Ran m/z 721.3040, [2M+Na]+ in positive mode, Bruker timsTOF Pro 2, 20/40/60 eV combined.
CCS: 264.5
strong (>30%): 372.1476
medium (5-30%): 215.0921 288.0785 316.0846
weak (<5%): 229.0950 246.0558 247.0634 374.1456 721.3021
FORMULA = C16H23N5O2S
GROUPS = amide, methoxy, thioether, benzene ring
SMILES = COc1ccccc1CN(C)C(=O)CSc1nnnn1C(C)(C)C
NAME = 2-[(1-tert-butyl-1H-1,2,3,4-tetrazol-5-yl)sulfanyl]-N-[(2-methoxyphenyl)methyl]-N-methylacetamide
